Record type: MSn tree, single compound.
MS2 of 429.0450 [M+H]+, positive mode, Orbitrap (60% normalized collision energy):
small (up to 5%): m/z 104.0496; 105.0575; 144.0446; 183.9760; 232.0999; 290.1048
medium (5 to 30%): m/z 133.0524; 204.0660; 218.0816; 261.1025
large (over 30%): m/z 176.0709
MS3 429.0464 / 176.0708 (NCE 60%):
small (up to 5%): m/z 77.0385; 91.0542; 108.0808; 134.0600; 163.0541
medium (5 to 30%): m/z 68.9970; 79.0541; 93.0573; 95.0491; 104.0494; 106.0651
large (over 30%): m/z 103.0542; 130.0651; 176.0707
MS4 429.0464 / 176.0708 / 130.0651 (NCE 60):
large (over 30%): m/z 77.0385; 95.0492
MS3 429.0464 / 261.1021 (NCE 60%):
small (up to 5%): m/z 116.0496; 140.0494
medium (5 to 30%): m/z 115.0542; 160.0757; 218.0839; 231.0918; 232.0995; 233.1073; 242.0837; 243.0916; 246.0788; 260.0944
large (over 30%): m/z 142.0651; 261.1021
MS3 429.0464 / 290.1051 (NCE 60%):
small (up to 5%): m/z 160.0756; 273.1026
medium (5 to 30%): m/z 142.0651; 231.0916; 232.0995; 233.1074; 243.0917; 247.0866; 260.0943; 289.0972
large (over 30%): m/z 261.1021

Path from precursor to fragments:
C20H18BrN2O4+, minus C10H8BrNO2 gives C10H10NO2+, minus CH2O2 gives C9H8N+
C20H18BrN2O4+, minus C3H5BrO3 gives C17H13N2O+
C20H18BrN2O4+, minus C2H4BrO2 gives C18H14N2O2+
formula	C20H17BrN2O4
smiles	COC(=O)c1cc(OCC(=O)Nc2ccc(Br)cc2)c2cc(C)ccc2n1
